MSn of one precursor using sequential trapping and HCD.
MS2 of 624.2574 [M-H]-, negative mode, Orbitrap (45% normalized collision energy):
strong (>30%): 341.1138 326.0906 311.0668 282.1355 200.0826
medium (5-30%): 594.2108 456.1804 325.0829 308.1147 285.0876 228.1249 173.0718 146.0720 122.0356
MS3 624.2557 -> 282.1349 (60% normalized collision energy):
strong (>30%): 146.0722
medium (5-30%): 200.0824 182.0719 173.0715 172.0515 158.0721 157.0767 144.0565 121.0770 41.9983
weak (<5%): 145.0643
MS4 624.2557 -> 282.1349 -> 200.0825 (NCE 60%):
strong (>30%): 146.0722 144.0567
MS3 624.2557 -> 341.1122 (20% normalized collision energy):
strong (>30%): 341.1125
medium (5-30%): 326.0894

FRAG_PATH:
C33H34N7O6- -(C15H17N5O)-> C18H17N2O5-
FORMULA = C33H35N7O6
SMILES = C=CC(=O)Nc1cc(Nc2ncc(C(=O)Nc3cc(NC(=O)c4cc(OC)c(OC)c(OC)c4)ccc3C)c(NC)n2)ccc1C
NAME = CHMFL-BMX-078
